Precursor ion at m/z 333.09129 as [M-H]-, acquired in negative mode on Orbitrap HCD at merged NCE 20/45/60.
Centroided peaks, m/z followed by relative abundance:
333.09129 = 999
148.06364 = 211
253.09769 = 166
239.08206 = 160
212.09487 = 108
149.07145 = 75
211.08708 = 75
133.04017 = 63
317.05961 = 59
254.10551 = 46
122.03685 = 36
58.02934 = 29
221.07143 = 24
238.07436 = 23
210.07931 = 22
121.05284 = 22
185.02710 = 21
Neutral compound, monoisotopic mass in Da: 334.0987. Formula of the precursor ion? C16H17N2O4S-. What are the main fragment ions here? 317.05961 C15H13N2O4S-, 149.07145 C8H9N2O-, 148.06364 C8H8N2O-, 133.04017 C7H5N2O-. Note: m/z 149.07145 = C8H9N2O-. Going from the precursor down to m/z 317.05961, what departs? CH4. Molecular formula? C16H18N2O4S. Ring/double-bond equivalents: 9. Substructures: amide, methoxy, aniline nitrogen, sulfonamide, benzene ring. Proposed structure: COc1ccc(C)cc1S(=O)(=O)Nc1ccc(NC(C)=O)cc1.
